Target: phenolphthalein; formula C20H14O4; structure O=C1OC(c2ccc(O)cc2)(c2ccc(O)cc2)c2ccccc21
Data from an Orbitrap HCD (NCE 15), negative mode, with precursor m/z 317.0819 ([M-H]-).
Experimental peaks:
intense, over 30%: 93.034 [C6H5O-]. moderate, 5 to 30%: 273.091 [C19H13O2-]; 317.081 [C20H13O4-].
